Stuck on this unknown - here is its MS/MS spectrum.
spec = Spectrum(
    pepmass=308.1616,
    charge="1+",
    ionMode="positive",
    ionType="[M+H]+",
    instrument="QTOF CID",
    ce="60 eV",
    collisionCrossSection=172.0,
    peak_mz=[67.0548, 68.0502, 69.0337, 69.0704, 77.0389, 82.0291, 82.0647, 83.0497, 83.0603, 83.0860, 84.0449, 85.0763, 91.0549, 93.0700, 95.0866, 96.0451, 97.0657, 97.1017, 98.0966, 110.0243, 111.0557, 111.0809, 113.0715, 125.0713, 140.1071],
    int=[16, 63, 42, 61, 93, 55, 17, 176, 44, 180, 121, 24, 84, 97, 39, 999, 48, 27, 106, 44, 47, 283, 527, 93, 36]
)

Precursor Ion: C15H22N3O4+
Formula: C15H21N3O4
Rdbe: 7
Smiles: CC(C)C1(C)CC(=O)N(Cc2cc(=O)n(C)c(=O)n2C)C1=O
